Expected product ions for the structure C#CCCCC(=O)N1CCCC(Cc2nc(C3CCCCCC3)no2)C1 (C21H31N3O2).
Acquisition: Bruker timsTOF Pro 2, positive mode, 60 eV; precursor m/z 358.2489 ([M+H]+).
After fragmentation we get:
peak_mz	rel. int.	assignment
67.054	5	C5H7+
79.054	9	C6H7+
80.050	13	C5H6N+
81.070	11	C6H9+
82.065	7	C5H8N+
83.049	13	C5H7O+
83.073	4	C5H9N+
84.080	7	C5H10N+
95.086	5	C7H11+
96.081	6	C6H10N+
98.096	5	C6H12N+
108.081	18	C7H10N+
109.065	10	C7H9O+
122.097	4	C8H12N+
126.092	100	C7H12NO+
139.123	34	C8H15N2+
